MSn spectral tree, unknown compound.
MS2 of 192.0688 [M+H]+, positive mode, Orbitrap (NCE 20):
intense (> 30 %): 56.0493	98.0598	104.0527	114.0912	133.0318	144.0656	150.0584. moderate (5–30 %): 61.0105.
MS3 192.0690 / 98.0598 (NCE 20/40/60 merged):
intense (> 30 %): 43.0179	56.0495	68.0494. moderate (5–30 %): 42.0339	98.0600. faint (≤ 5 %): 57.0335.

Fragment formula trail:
C7H14NO3S+, minus C2H6O2S gives C5H8NO+
FORMULA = C7H13NO3S
SMILES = CSCCC(NC(C)=O)C(=O)O
NAME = N-Acetyl-L-methionine
